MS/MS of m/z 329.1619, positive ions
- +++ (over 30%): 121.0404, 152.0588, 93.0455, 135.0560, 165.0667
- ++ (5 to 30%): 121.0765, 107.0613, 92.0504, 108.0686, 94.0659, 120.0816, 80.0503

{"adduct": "[M+H]+", "formula": "C17H20N4O3", "fragments": "121.0404 C6H5N2O+, 120.0816 C8H10N+, 93.0455 C5H5N2+", "rdbe": "10", "smiles": "CCNc1ccc(C(=O)OCC)cc1NC(=O)Cc1cncnc1", "instrument": "Bruker timsTOF Pro 2", "collision_energy": "60 eV", "ccs": "184.5"}
